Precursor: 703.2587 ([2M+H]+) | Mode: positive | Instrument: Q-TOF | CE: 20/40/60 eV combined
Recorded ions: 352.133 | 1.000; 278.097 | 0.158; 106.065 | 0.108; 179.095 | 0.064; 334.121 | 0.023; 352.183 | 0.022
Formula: C16H21N3O4S
Rdbe: 8
Smiles: CC(Cc1ccc(NS(=O)(=O)c2cn(C(C)C)cn2)cc1)C(=O)O
Name: 2-methyl-3-{4-[1-(propan-2-yl)-1H-imidazole-4-sulfonamido]phenyl}propanoic acid
